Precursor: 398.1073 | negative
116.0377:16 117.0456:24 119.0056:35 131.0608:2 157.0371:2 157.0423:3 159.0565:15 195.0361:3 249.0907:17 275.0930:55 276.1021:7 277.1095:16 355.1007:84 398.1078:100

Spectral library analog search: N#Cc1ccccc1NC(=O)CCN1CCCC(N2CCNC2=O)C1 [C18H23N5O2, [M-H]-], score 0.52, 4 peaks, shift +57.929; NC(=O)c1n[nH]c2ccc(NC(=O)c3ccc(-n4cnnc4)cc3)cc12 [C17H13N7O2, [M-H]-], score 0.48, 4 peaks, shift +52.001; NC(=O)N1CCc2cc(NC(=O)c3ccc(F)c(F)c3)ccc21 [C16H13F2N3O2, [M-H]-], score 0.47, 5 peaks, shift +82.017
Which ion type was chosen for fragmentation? [M-H]-
Neutral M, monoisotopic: 399.1143
Which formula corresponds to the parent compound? C19H15F2N5O3
Interpreted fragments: 355.1007 C18H13F2N4O2-; 275.0930 C16H11N4O-; 119.0056 C3HF2N2O-
Losses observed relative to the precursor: CHNO (isocyanic acid) to 355.1007
Double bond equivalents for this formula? 14
Which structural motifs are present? amide, urea, benzene ring
Structure, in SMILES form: NC(=O)N1CCc2ccc(NC(=O)c3ccc(-c4noc(C(F)F)n4)cc3)cc21
Instrument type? Bruker timsTOF Pro 2
Collision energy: 20/40/60 eV combined
CCS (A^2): 220.6
